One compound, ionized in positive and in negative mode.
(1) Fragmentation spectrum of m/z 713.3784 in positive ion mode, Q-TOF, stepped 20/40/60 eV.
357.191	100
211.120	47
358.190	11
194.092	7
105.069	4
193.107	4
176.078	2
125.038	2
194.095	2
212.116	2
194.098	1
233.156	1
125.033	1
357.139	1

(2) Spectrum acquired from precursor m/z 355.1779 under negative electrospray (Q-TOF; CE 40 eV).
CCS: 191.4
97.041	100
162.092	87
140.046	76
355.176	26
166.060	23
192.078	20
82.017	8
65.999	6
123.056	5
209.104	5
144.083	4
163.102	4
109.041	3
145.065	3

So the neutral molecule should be 356.1856 from 713.3784 as [2M+H]+, 356.1852 from 355.1779 as [M-H]-.
- Deduce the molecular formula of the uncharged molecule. C19H24N4O3
- Assign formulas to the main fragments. from the [M-H]- precursor, 192.078 C9H10N3O2-; 166.060 C7H8N3O2-; 162.092 C10H12NO-; 140.046 C5H6N3O2-; 97.041 C4H5N2O-
- Give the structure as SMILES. CC(CC(=O)NC1CC(NC(=O)c2cc(O)n(C)n2)C1)c1ccccc1
- What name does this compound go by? 5-hydroxy-1-methyl-N-[(1s,3s)-3-(3-phenylbutanamido)cyclobutyl]-1H-pyrazole-3-carboxamide
